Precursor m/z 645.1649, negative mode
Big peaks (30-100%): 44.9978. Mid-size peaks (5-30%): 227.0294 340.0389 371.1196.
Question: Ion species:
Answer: [M+HCOO]-
Question: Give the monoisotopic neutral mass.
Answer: 600.1671
Question: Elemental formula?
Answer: C26H25F9N2O4
Question: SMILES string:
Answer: CCOC(=O)N1c2ccc(C(F)(F)F)cc2C(N(Cc2cc(C(F)(F)F)cc(C(F)(F)F)c2)C(=O)OC)CC1CC
Question: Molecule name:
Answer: Torcetrapib
Question: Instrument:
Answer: Orbitrap ID-X
Question: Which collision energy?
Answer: NCE 20%
